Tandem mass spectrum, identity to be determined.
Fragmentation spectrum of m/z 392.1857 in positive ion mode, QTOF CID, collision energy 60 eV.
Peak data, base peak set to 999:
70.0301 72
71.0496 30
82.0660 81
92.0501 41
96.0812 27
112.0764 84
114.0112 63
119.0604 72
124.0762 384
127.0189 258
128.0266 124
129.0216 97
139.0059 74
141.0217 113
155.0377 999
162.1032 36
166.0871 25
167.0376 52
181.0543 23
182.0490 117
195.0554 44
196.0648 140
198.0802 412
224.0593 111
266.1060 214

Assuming [M+H]+, what neutral mass results? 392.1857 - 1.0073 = 391.1784 Da.
formula_candidates=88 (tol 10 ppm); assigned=C19H26ClN5O2; error=+2.4 ppm; rdbe=9
Proposed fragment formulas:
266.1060 C13H17ClN3O+, loss of C6H10N2O
198.0802 C9H13ClN3+, loss of C10H14N2O2
196.0648 C9H11ClN3+, loss of C10H16N2O2
155.0377 C7H8ClN2+, loss of C12H19N3O2
124.0762 C7H10NO+, loss of C12H17ClN4O
Suggested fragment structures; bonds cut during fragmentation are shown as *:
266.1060 *CCCC(=O)N1CCN(c2ccncc2Cl)CC1
198.0802 *N1CCN(c2ccncc2Cl)CC1
196.0648 *N1CCN(c2ccncc2Cl)CC1
Compound: CC(C)(C)c1noc(CCCC(=O)N2CCN(c3ccncc3Cl)CC2)n1; Formula: C19H26ClN5O2
